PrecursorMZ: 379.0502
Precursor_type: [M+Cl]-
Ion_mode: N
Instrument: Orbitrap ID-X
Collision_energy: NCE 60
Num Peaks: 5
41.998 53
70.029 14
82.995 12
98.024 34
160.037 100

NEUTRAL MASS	344.0806
FORMULA	C15H15F3N2O2S
FRAGMENTS	98.024 C4H4NO2-, 70.029 C3H4NO-, 41.998 CNO-
SMILES	CC(O)(CNC(=O)Nc1cccc(C(F)(F)F)c1)c1cccs1
